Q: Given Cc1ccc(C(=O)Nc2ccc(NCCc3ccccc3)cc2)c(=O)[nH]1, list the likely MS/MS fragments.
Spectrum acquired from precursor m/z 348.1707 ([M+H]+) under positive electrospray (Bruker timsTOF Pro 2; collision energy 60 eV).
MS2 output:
{"mz": [238.0982,226.0965,211.0860,210.0793,136.0398,121.0767,108.0686,108.0448,107.0609,105.0702,105.0580,104.0501,103.0546,80.0496,79.0545,77.0389], "intensity": [5,3,6,9,100,5,60,29,4,44,7,4,16,17,17,18], "annotation": ["C14H12N3O+","C13H12N3O+","C13H11N2O+","C13H10N2O+","C7H6NO2+","C7H9N2+","C6H8N2+","C6H6NO+","C6H7N2+","C8H9+","C7H7N+","C7H6N+","C8H7+","C5H6N+","C6H7+","C6H5+"]}
